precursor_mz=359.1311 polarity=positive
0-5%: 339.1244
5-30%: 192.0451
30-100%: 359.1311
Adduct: [M+H]+
Neutral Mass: 358.1241
Candidate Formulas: C14H21F3O7 (-0.3 ppm), C18H16F2N4O2 (-0.9 ppm), C12H24ClFN4O3S (-1.0 ppm), C15H29Cl2O3P (+1.9 ppm); 48 CHNOPSFCl formulas within 5 ppm
Formula: C18H16F2N4O2
Smiles: FC(F)C1(NC(=O)c2cccc(-c3cnc4[nH]c(=O)n(C)c4c3)c2)CC1
Instrument: Orbitrap ID-X
Collision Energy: NCE 20%
